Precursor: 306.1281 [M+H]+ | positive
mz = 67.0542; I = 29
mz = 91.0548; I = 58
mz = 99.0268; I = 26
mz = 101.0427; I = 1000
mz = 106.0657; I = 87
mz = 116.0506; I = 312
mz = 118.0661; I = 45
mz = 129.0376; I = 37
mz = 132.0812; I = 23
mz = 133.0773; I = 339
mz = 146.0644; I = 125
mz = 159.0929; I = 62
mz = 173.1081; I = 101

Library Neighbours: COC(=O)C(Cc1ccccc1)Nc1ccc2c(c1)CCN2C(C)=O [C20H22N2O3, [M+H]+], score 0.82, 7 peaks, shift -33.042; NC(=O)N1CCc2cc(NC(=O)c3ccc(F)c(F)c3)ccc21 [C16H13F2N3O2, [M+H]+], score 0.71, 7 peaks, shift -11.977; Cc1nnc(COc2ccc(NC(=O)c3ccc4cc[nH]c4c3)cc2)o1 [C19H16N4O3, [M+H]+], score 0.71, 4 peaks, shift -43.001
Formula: C15H19N3O2S
Smiles: NC(=O)C(CC)SC(C)c1nc(-c2ccccc2C)no1
Instrument: Bruker timsTOF Pro 2
Collision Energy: 40 eV
